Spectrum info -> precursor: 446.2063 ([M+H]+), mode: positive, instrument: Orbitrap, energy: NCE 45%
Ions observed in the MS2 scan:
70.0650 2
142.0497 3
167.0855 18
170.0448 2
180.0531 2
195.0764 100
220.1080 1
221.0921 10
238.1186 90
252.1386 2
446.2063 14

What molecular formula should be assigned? C26H27N3O4. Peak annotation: 238.1186 C11H16N3O3+, 195.0764 C9H11N2O3+, 167.0855 C13H11+. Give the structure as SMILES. C1(=O)c2cc(=O)c(OC)cn2CCN1CCNC(=O)CC(c1ccccc1)c1ccccc1.
